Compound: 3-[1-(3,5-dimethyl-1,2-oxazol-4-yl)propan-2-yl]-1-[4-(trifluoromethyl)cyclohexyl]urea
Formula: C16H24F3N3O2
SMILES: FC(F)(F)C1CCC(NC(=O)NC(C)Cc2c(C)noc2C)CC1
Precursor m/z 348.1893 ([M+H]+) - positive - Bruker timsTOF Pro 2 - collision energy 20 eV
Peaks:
- LOW, below 5%: 96.082
- HIGH, above 30% of base peak: 138.092 / 155.119 / 168.100 / 181.098 / 348.190
Collision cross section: 201.4
